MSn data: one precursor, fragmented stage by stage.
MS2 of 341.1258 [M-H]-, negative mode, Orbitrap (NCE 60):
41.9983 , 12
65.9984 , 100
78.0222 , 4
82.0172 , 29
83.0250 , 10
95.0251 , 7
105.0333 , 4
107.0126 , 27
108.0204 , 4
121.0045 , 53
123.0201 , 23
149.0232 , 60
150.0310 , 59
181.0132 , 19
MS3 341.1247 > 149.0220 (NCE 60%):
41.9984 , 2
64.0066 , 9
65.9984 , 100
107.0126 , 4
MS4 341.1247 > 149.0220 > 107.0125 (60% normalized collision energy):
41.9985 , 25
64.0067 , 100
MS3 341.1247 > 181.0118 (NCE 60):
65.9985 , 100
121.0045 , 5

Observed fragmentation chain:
C17H17N4O4- -(C11H14NO2)-> C6H3N3O2- -(C2H2O)-> C4HN3O-
formula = C17H18N4O4
smiles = CCOc1ccc(CNC(=O)Cn2cnc3onc(C)c3c2=O)cc1
name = N-[(4-ETHOXYPHENYL)METHYL]-2-{3-METHYL-4-OXO-4H,5H-[1,2]OXAZOLO[5,4-D]PYRIMIDIN-5-YL}ACETAMIDE
